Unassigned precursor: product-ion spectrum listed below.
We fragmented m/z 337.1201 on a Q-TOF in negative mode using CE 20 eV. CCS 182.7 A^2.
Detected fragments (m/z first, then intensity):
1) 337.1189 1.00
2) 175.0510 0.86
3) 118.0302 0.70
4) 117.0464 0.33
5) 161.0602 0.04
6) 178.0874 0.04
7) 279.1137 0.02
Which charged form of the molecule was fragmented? [M-H]-. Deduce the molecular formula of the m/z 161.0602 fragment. C10H9O2-. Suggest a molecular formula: C19H18N2O4. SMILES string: Cc1ccc(C(CC(=O)O)NC(=O)COc2ccc(C#N)cc2)cc1.
